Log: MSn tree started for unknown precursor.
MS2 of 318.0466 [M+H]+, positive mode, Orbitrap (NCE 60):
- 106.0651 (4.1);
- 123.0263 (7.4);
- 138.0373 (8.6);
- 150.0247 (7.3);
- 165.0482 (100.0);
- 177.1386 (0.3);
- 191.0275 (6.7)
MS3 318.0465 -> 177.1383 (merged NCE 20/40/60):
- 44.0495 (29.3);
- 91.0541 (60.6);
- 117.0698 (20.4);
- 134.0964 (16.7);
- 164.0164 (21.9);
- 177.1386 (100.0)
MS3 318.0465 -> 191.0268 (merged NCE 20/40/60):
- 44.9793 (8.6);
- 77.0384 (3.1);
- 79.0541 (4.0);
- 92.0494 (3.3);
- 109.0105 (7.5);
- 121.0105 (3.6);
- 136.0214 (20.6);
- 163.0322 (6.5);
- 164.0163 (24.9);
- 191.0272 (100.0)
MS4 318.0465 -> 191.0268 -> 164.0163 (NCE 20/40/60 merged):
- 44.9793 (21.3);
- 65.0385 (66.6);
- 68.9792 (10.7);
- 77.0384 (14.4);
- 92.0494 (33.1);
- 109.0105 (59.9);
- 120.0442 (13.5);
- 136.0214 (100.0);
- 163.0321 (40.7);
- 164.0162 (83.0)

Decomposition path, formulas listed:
C15H13ClN3OS+ -(C6H6ClN)-> C9H7N2OS+ -(CHN)-> C8H6NOS+
formula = C15H12ClN3OS
smiles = Cc1cccc2sc(NC(=O)Nc3ccc(Cl)cc3)nc12
name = N-(4-chlorophenyl)-N'-(4-methyl-1,3-benzothiazol-2-yl)urea
